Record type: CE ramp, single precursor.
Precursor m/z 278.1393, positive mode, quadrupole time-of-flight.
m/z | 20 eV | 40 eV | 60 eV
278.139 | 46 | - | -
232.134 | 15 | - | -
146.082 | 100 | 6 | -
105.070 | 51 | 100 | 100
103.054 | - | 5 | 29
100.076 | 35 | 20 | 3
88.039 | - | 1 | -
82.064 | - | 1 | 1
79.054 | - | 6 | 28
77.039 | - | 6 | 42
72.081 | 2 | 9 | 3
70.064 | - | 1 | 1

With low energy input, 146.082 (C6H12NO3+) is the prominent product ion; with high energy input, 105.070 (C8H9+) is.
Q: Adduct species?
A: [M+H]+
Q: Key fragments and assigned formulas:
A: 232.134 C14H18NO2+, 146.082 C6H12NO3+, 105.070 C8H9+, 103.054 C8H7+, 100.076 C5H10NO+, 79.054 C6H7+, 77.039 C6H5+
Q: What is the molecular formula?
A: C15H19NO4
Q: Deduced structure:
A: Cc1ccccc1CC(=O)N1CC(C)OC(C(=O)O)C1
